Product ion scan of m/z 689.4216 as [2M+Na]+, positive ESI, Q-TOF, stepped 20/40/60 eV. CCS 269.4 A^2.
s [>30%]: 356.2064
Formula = C17H27N5O2
Rdbe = 7
